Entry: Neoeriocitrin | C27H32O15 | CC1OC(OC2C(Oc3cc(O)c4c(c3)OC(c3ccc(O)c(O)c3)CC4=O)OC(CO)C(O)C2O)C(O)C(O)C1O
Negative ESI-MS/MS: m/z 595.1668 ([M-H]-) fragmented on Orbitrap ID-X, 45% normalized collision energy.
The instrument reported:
ProductMz: 125.024, 135.044, 151.003, 161.024, 175.003, 193.014, 235.024, 287.055, 339.071, 459.114
Intensity: 0.026, 0.392, 1.000, 0.027, 0.031, 0.065, 0.092, 0.074, 0.046, 0.048
ion: C6H5O3-, C8H7O2-, C7H3O4-, C9H5O3-, C9H3O4-, C9H5O5-, C11H7O6-, C15H11O6-, C15H15O9-, C19H23O13-
